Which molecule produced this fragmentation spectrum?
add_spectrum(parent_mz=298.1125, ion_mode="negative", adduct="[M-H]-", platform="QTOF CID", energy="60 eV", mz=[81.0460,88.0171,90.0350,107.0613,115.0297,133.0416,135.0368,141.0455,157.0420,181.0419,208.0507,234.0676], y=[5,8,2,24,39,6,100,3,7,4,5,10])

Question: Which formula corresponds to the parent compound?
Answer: C15H14FN5O
Question: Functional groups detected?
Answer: aniline nitrogen, nitrile, benzene ring, pyrrolidine, pyrimidine, aryl fluoride
Question: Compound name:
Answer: 4-[3-(2-amino-6-hydroxypyrimidin-4-yl)pyrrolidin-1-yl]-3-fluorobenzonitrile
Question: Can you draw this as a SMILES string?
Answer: N#Cc1ccc(N2CCC(c3cc(O)nc(N)n3)C2)c(F)c1
